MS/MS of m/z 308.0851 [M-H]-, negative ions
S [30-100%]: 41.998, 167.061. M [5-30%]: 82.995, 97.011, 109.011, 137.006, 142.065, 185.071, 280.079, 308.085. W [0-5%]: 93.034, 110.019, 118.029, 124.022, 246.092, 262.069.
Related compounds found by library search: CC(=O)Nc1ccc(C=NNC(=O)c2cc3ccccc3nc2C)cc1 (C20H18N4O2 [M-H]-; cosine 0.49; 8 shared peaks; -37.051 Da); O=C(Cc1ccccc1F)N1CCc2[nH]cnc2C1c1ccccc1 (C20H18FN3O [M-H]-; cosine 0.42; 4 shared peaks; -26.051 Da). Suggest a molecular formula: C17H15N3OS. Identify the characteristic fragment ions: 41.998 = cyanate. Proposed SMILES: Cc1ccsc1C=NNC(=O)c1ccc(-n2cccc2)cc1. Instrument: Orbitrap ID-X. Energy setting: NCE 45%.
